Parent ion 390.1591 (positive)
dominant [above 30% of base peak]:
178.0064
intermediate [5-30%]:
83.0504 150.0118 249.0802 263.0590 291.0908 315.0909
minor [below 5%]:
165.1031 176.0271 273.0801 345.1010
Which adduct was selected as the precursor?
[M+H]+
Formulas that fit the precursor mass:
C13H23F4N5O2S (+2.5 ppm), C20H24ClN3O3 (+3.1 ppm), C12H29Cl2N7OS (-3.4 ppm), C16H25F5NO2P (-6.4 ppm), C17H23F3N3O2P (+9.8 ppm); 104 CHNOPSFCl formulas within 10 ppm
What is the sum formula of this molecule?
C20H24ClN3O3
Which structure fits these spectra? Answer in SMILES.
CCN1CCN(C(=O)c2c(-c3ccccc3Cl)noc2C)CC12CCOC2
Instrument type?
Bruker timsTOF Pro 2
CE:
40 eV
CCS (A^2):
187.0
